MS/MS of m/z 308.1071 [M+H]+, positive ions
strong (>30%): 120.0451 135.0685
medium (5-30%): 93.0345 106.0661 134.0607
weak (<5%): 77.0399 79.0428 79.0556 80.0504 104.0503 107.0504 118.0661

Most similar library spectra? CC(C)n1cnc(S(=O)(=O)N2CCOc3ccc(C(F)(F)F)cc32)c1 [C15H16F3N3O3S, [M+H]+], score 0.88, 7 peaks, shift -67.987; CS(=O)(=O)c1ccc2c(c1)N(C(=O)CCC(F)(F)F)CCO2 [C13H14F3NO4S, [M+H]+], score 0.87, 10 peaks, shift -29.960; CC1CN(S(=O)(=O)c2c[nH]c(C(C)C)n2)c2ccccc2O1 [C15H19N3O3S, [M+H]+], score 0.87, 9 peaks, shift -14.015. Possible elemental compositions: C10H20ClF2NO5 (+0.1 ppm), C9H20F3N3OS2 (-0.5 ppm), C14H17N3O3S (+2.5 ppm), C19H14FNO2 (-3.4 ppm), C16H18ClNO3 (+7.5 ppm); 45 CHNOPSFCl formulas within 10 ppm. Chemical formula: C14H17N3O3S. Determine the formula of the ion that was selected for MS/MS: C14H18N3O3S+. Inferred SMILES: c1ccc2c(c1)N(S(=O)(=O)c1cn(C(C)C)cn1)CCO2. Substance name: 4-{[1-(propan-2-yl)-1H-imidazol-4-yl]sulfonyl}-3,4-dihydro-2H-1,4-benzoxazine. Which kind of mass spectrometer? Bruker timsTOF Pro 2. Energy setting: 60 eV. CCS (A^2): 165.5.
